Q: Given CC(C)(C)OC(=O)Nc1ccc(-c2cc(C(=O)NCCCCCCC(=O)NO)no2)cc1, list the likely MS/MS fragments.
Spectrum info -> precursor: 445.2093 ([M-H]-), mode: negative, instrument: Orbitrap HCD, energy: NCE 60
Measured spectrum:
- INTENSE, 30-100%: 65.9983 [C3NO-] 117.0458 [C7H5N2-] 159.0564 [C9H7N2O-] 185.0356 [C10H5N2O2-]
- MODERATE, 5-30%: 92.0505 [C6H6N-] 141.0458 [C9H5N2-] 143.0251
- FAINT, 0-5%: 57.0343 [C3H5O-] 92.0142 116.0506 [C8H6N-] 158.0488 [C9H6N2O-]
